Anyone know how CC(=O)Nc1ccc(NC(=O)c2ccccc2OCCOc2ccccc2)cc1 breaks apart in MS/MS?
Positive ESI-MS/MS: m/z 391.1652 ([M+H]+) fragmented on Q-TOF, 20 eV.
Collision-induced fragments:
95.0495 0.102 "C6H7O+"
119.0496 0.218 "C8H7O+"
121.0652 0.028 "C8H9O+"
123.0446 0.115 "C7H7O2+"
147.0445 0.034 "C9H7O2+"
241.0866 1.000 "C15H13O3+"
271.1085 0.027 "C15H15N2O3+"
391.1661 0.212 "C23H23N2O4+"
Collision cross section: 193.2
